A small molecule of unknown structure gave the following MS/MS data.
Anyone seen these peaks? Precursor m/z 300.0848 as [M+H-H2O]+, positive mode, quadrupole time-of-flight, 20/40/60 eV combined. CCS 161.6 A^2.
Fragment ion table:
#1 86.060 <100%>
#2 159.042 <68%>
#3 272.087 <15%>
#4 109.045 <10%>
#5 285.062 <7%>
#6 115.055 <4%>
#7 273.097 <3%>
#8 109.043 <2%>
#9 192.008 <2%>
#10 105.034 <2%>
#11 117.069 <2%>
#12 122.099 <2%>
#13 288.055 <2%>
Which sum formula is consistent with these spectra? C14H14F3NO4. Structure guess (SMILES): O=C(O)C1COCCN1C(=O)Cc1ccc(C(F)(F)F)cc1. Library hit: 4-{2-[4-(trifluoromethyl)phenyl]acetyl}morpholine-3-carboxylic acid.
